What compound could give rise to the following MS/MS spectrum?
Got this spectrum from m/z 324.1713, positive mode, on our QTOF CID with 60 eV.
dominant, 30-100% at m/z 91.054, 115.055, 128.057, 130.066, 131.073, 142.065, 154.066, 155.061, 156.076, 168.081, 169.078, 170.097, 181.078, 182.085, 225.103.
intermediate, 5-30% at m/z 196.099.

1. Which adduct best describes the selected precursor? [M+H]+
2. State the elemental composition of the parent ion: C19H22N3O2+
3. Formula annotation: C19H21N3O2
4. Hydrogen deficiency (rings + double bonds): 11
5. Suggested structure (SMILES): c1(C(=O)N2C3COCC2C3)nn(-c2ccccc2C)c2c1CCC2
